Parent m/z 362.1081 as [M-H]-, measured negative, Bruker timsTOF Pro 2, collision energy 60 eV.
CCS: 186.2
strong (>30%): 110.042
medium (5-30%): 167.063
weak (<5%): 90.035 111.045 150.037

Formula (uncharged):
C18H19ClFN3O2
Structure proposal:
CN(CC(=O)NCC(=O)Nc1ccc(F)cc1)Cc1ccccc1Cl
